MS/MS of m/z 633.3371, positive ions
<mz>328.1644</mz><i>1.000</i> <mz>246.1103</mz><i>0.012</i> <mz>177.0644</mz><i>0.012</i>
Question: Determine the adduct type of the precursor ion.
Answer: [2M+Na]+
Question: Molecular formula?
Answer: C16H23N3O3
Question: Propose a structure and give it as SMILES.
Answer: Cc1cnn(CCC(=O)N2CCC(C(=O)O)C3CCCC32)c1
Question: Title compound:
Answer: 1-[3-(4-methyl-1H-pyrazol-1-yl)propanoyl]-octahydro-1H-cyclopenta[b]pyridine-4-carboxylic acid
Question: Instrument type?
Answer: Bruker timsTOF Pro 2
Question: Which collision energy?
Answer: 40 eV
Question: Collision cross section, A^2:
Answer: 244.7
